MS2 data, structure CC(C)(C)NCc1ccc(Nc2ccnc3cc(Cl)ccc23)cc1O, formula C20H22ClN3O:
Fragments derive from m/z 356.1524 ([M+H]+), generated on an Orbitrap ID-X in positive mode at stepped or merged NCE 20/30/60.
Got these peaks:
s [30-100%]: 283.064 | m [5-30%]: 177.034	190.042	204.022	255.069	248.095 | w [0-5%]: 78.034	247.087	153.066	220.100
